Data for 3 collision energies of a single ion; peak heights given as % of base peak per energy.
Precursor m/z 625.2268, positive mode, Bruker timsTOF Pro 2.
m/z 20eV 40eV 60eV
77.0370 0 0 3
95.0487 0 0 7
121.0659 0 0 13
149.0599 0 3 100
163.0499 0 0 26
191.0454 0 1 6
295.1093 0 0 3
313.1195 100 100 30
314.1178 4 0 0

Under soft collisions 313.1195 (C17H17N2O4+) leads; under hard collisions 149.0599 (C9H9O2+) leads.
1. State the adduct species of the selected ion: [2M+H]+
2. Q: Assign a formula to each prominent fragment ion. 313.1195 C17H17N2O4+, 163.0499 C8H7N2O2+, 149.0599 C9H9O2+, 121.0659 C8H9O+
3. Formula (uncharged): C17H16N2O4
4. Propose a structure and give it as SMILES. CCOc1cccc(C(=O)Nc2ccc3c(c2)oc(=O)n3C)c1
